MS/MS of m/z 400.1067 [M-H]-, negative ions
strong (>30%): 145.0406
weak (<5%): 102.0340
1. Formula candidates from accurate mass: C20H20ClN3O4 (-0.6 ppm), C10H21Cl2F4N7O (+4.7 ppm), C12H24ClF4N3O3S (-5.8 ppm); 159 CHNOPSFCl formulas within 10 ppm
2. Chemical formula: C20H20ClN3O4
3. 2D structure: CCOc1c(Cl)cc(C(=O)NC(C)c2noc(-c3ccccc3)n2)cc1OC
4. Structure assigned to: 3-chloro-4-ethoxy-5-methoxy-N-[1-(5-phenyl-1,2,4-oxadiazol-3-yl)ethyl]benzamide
5. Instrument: Bruker timsTOF Pro 2
6. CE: 60 eV
7. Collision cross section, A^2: 203.8
